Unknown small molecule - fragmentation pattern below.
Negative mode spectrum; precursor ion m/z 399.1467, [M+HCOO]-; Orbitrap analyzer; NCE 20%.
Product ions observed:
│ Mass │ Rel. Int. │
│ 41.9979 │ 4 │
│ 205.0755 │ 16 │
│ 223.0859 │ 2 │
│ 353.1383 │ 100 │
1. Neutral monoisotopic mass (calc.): 354.1481
2. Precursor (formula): C23H19N4O3-
3. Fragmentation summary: 41.9979 CNO-
4. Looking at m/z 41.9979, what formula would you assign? CNO-
5. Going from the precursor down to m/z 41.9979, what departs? C22H19N3O2
6. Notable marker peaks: 41.9979 = cyanate
7. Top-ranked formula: C22H18N4O
8. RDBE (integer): 16
9. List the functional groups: amide, benzene ring, pyridine
10. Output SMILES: O=C(NCCc1ccncc1)c1cc(-c2ccncc2)nc2ccccc12
